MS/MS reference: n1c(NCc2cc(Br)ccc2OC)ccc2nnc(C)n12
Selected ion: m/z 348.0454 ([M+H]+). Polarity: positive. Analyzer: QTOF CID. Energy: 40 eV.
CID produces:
1) 348.045 11 C14H15BrN5O+
2) 198.975 16 C8H8BrO+
3) 168.965 20 C7H6Br+
4) 149.070 19
5) 135.067 100 C6H7N4+
CCS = 172.6
